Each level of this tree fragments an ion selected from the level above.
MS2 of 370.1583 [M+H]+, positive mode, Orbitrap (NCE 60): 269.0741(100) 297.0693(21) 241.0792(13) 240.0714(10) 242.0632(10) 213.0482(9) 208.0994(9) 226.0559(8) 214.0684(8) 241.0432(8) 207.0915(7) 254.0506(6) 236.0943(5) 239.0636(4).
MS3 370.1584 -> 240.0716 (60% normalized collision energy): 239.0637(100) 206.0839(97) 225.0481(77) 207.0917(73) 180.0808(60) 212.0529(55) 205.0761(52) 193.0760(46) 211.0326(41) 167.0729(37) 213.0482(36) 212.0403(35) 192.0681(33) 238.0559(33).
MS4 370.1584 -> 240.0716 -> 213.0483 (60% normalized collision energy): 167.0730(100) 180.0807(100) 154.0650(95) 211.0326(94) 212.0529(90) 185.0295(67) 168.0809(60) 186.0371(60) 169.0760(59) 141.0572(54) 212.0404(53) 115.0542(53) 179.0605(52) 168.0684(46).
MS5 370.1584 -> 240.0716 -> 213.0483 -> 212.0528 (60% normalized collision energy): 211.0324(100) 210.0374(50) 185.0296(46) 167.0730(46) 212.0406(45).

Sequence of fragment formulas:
C20H24N3O2S+ -(C6H12NO2)-> C14H12N2S+ -(C2H3)-> C12H9N2S+
1. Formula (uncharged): C20H23N3O2S
2. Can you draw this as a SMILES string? O=C(c1sc2nc(-c3ccco3)c3c(c2c1N)CCCC3)N(CC)CC
